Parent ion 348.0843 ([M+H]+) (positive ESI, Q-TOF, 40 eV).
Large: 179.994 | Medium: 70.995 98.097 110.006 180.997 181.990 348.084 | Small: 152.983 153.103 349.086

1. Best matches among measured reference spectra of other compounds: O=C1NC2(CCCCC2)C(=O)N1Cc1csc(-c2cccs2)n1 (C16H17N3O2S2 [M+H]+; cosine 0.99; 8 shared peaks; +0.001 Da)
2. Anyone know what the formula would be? C16H17N3O2S2
3. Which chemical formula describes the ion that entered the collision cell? C16H18N3O2S2+
4. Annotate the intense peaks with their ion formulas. 179.994 C8H6NS2+; 153.103 C8H13N2O+; 98.097 C6H12N+
5. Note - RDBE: 10
6. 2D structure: O=C1NC2(CCCCC2)C(=O)N1Cc1csc(-c2ccsc2)n1
